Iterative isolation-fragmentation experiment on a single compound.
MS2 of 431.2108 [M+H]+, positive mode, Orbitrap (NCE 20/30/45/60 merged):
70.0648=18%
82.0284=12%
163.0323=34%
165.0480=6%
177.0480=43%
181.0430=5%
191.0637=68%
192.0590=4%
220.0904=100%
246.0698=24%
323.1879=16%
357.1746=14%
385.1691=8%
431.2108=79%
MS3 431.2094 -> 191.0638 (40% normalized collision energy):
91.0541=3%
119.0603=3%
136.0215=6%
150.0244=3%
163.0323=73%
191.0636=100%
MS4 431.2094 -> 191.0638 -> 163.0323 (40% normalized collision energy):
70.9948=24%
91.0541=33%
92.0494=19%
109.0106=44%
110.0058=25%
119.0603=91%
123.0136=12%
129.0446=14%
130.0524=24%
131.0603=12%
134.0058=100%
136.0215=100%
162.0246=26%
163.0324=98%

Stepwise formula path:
C22H31N4O3S+ -(C12H20N2O3)-> C10H11N2S+ -(C2H4)-> C8H7N2S+
{"formula": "C22H30N4O3S", "smiles": "CCOC(=O)C1CCC(CNC(=O)N2CCCn3nc(-c4cccs4)cc3C2)CC1"}
